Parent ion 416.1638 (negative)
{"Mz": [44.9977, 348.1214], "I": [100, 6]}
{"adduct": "[M+HCOO]-", "neutral_mass": "371.1645", "candidate_formulas": "C17H29ClF3NS (-1.4 ppm), C20H22FN3O3 (+2.9 ppm), C12H27ClFN7OS (-3.9 ppm), C15H28F2NO5P (-4.6 ppm); 37 CHNOPSFCl formulas within 5 ppm", "formula": "C20H22FN3O3", "smiles": "CC(C)(NCC(O)Cn1c(-c2ccccc2)noc1=O)c1cccc(F)c1", "instrument": "Orbitrap ID-X", "collision_energy": "15% (normalized)"}
